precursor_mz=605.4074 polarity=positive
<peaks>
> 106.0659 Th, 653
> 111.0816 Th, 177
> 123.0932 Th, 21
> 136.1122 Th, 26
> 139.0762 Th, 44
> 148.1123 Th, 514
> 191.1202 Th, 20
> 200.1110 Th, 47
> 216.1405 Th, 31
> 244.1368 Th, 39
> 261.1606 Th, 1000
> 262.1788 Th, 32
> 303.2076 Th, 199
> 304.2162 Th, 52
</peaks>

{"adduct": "[2M+H]+", "formula": "C18H26N2O2", "fragments": "303.2076 C18H27N2O2+; 261.1606 C15H21N2O2+; 148.1123 C10H14N+; 111.0816 C7H11O+; 106.0659 C7H8N+", "groups": "amide, aniline nitrogen, benzene ring", "smiles": "CC(C)Nc1cccc(CNC(=O)C2(C)CC3CCC2O3)c1", "name": "2-methyl-N-({3-[(propan-2-yl)amino]phenyl}methyl)-7-oxabicyclo[2.2.1]heptane-2-carboxamide", "instrument": "Bruker timsTOF Pro 2", "collision_energy": "60 eV", "ccs": "245.0"}
